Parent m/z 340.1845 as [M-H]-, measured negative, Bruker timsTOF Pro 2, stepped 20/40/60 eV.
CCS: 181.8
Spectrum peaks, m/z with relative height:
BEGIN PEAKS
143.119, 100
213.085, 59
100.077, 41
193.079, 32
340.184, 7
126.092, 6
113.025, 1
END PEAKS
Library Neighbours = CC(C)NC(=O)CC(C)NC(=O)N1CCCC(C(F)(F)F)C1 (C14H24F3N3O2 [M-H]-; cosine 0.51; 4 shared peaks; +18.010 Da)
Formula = C17H25F2N3O2
Fragments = 213.085 C10H11F2N2O-; 143.119 C7H15N2O-; 126.092 C7H12NO-; 100.077 C5H10NO-
Smiles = CCC(NC(=O)NC(C)CC(=O)NC(C)C)c1cc(F)ccc1F
Name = 3-({[1-(2,5-difluorophenyl)propyl]carbamoyl}amino)-N-(propan-2-yl)butanamide
